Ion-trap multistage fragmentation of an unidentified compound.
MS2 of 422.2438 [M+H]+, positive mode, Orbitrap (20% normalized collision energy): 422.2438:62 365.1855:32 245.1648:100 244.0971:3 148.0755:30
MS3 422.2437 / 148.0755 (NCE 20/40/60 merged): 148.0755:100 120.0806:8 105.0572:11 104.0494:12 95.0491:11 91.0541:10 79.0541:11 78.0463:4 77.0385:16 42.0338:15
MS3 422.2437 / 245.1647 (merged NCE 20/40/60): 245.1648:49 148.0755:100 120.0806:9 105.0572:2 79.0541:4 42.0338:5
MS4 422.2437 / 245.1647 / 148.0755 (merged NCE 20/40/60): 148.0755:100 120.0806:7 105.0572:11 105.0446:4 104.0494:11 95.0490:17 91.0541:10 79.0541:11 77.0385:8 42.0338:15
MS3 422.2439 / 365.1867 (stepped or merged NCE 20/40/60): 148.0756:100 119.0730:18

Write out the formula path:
C25H32N3O3+, minus C16H22N2O2 gives C9H10NO+
C25H32N3O3+, minus C10H11NO2 gives C15H21N2O+, minus C6H11N gives C9H10NO+
C25H32N3O3+, minus C3H7N gives C22H25N2O3+
{"formula": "C25H31N3O3", "name": "N-CYCLOPROPYL-4-({1-[4-(DIMETHYLAMINO)BENZOYL]PIPERIDIN-3-YL}METHOXY)BENZAMIDE", "smiles": "CN(C)c1ccc(C(=O)N2CCCC(COc3ccc(C(=O)NC4CC4)cc3)C2)cc1"}
